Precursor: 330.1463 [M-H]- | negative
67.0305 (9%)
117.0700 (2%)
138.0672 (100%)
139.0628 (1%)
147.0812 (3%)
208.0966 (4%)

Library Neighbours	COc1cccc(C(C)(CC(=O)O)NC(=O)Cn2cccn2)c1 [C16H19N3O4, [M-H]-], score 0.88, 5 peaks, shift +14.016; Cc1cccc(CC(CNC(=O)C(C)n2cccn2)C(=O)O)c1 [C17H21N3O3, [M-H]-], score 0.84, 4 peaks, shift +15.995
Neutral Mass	331.1532
Formula	C17H21N3O4
Fragments	208.0966 C11H14NO3-, 147.0812 C10H11O-, 138.0672 C6H8N3O-, 67.0305 C3H3N2-
Smiles	COc1cccc(C(C)(CC(=O)O)NC(=O)C(C)n2cccn2)c1
Name	3-(3-methoxyphenyl)-3-[2-(1H-pyrazol-1-yl)propanamido]butanoic acid
Instrument	Bruker timsTOF Pro 2
Collision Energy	40 eV
Ccs	179.2
